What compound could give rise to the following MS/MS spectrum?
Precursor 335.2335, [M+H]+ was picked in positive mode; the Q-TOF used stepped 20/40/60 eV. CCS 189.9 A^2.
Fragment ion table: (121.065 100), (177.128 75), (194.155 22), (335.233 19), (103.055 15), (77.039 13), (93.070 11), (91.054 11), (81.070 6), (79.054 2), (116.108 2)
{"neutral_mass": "334.2256", "precursor_ion": "C19H31N2O3+", "fragments": "194.155 C12H20NO+, 177.128 C12H17O+, 121.065 C8H9O+, 103.055 C8H7+, 93.070 C7H9+, 91.054 C7H7+, 81.070 C6H9+, 77.039 C6H5+", "diagnostic_ions": "91.054 = benzyl/tropylium; 77.039 = phenyl", "formula": "C19H30N2O3", "rdbe": "6", "groups": "alcohol; urea; benzene ring", "smiles": "CC(C)COc1ccc(CCNC(=O)NC2CCC(O)CC2)cc1"}
